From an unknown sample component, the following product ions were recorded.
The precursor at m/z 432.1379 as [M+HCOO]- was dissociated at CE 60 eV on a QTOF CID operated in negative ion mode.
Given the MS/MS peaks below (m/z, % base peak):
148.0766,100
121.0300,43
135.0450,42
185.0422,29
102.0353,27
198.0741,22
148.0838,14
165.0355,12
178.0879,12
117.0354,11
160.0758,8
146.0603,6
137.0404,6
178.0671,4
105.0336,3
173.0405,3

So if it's [M+HCOO]-, the molecule itself is 432.1379 - 44.9982 = 387.1397 Da.
Candidates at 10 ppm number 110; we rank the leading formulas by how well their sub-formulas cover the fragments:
C20H19F2N3O3 +0.6 ppm, 100%
C10H17F4N9O3 +1.7 ppm, 100%
C15H17N9O4 -1.7 ppm, 100%
No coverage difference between C20H19F2N3O3 and C15H17N9O4 was observed; formula = C20H19F2N3O3 (+0.6 ppm, RDBE 12).
Fragments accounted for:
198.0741 C10H10F2NO-, loss of C11H10N2O4
185.0422 C9H7F2O2-, loss of C12H13N3O3
165.0355 C9H6FO2-, loss of C12H14FN3O3
148.0766 C9H10NO-, loss of C12H10F2N2O4
135.0450 C8H7O2-, loss of C13H13F2N3O3
121.0300 C7H5O2-, loss of C14H15F2N3O3
102.0353 C7H4N-, loss of C14H16F2N2O5
Cleaved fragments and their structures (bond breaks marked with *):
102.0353 *c1cccc(C#N)c1
What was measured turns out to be N#Cc1cccc(CNC(=O)N2CCOC(c3cccc(OC(F)F)c3)C2)c1, i.e. C20H19F2N3O3.
